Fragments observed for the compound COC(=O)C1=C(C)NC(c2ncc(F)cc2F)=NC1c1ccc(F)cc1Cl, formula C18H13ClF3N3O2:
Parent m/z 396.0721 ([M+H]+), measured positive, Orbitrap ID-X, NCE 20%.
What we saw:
strong (>30%): 224.0277 256.0543 396.0742
medium (5-30%): 160.0682 239.0268
